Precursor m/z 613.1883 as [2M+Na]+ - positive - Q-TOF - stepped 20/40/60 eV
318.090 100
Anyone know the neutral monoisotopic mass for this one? 295.0991
Top-ranked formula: C13H17N3O3S
